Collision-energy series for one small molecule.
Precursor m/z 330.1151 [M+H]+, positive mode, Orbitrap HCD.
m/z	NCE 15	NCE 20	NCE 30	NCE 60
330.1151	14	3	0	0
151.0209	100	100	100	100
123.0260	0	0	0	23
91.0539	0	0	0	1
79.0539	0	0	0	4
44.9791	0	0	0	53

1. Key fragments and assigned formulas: 151.0209 C8H7OS+; 123.0260 C7H7S+; 44.9791 CHS+
2. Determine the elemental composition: C18H19NO3S
3. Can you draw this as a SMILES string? CCC1(C)Oc2ccc(NC(=O)c3ccccc3SC)cc2O1
